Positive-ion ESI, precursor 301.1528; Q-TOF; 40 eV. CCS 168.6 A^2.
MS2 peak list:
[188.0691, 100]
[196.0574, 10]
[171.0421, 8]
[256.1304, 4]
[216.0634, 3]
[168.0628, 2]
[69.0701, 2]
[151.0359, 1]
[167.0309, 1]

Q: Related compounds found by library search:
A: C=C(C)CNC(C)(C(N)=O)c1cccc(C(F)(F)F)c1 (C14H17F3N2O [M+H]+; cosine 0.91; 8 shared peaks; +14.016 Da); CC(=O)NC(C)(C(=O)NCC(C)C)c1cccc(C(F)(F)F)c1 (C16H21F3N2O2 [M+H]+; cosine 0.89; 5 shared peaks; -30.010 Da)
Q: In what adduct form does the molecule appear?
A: [M+H]+
Q: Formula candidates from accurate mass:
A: C15H19F3N2O (+1.9 ppm), C13H24N4S2 (+4.3 ppm), C11H26FN2O2PS (+6.2 ppm), C17H20N2O3 (-6.2 ppm); 30 CHNOPSFCl formulas within 10 ppm
Q: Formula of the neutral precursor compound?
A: C15H19F3N2O
Q: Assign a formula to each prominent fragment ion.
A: 256.1304 C14H17F3N+; 216.0634 C10H9F3NO+; 196.0574 C10H8F2NO+; 188.0691 C9H9F3N+; 171.0421 C9H6F3+
Q: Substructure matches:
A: amide, secondary amine, benzene ring, trifluoromethyl
Q: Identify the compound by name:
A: 2-[(cyclobutylmethyl)amino]-2-[3-(trifluoromethyl)phenyl]propanamide
Q: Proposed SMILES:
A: CC(NCC1CCC1)(C(N)=O)c1cccc(C(F)(F)F)c1
